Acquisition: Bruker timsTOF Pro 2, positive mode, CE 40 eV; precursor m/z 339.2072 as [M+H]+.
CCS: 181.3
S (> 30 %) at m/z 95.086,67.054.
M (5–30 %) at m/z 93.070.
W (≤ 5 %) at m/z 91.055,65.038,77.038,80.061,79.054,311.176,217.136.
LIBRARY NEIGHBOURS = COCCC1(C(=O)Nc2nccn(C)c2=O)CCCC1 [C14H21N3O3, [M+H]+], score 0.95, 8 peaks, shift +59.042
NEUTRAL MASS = 338.1994
CANDIDATE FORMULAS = C21H26N2O2 (+1.5 ppm), C19H31O3P (-3.4 ppm), C20H31ClO2 (-3.9 ppm), C13H31ClN6S (-6.0 ppm); 31 CHNOPSFCl formulas within 10 ppm
FORMULA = C21H26N2O2
SMILES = Cc1cccc2nc(C3CCN(C(=O)C4(CC=C)CCC4)CC3)oc12
NAME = 7-methyl-2-{1-[1-(prop-2-en-1-yl)cyclobutanecarbonyl]piperidin-4-yl}-1,3-benzoxazole
